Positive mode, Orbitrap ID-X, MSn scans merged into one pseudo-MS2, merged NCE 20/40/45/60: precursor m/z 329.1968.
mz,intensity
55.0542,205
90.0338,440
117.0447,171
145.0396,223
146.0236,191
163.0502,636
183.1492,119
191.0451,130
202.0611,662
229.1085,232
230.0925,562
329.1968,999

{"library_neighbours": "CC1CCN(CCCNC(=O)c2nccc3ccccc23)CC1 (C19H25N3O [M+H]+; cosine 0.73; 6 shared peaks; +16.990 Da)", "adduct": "[M+H]+", "formula": "C18H24N4O2", "fragments": "230.0925 C12H12N3O2+, 229.1085 C12H13N4O+, 202.0611 C10H8N3O2+", "groups": "amide; secondary amine; benzene ring; pyrimidine", "smiles": "C(CCNC(=O)c1nc(=O)c2ccccc2[nH]1)NC1CCCCC1", "name": "N-[3-(cyclohexylamino)propyl]-4-oxo-3,4-dihydroquinazoline-2-carboxamide"}
